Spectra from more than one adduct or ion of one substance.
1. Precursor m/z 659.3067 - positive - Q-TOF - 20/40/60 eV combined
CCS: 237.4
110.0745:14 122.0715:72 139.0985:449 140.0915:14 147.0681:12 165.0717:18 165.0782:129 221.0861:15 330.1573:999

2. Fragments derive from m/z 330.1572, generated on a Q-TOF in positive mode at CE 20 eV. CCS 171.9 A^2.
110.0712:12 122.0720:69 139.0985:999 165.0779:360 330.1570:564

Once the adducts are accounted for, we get 329.1497 from 659.3067 as [2M+H]+; 329.1499 from 330.1572 as [M+H]+.
1. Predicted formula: C16H19N5O3
2. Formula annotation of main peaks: from the [2M+H]+ precursor, 330.1573 C16H20N5O3+, 165.0782 C7H9N4O+, 139.0985 C6H11N4+, 122.0715 C6H8N3+
3. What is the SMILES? O=C(NCc1nnc2n1CCC2)NCC1COc2ccccc2O1
